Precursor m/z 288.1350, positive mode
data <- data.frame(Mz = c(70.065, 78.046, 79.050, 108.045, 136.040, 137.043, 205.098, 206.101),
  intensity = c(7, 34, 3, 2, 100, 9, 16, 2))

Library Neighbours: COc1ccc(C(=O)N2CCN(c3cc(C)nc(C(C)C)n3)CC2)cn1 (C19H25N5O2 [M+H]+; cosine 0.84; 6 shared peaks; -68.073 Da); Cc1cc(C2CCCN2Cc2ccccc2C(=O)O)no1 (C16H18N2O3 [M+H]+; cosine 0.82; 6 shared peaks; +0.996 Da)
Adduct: [M+H]+
Candidate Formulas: C15H17N3O3 (+2.5 ppm), C12H24ClF2NS (-3.1 ppm), C14H22ClNO3 (-3.8 ppm), C9H19F2N3O5 (-5.4 ppm), C11H23ClFNO4 (-7.8 ppm); 27 CHNOPSFCl formulas within 10 ppm
Formula: C15H17N3O3
Fragments: 205.098 C11H13N2O2+; 136.040 C7H6NO2+; 78.046 C6H6+; 70.065 C4H8N+
Smiles: Cc1cc(C2CCCN2Cc2ccccc2[N+](=O)[O-])no1
Instrument: Bruker timsTOF Pro 2
Collision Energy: 40 eV
Ccs: 160.1
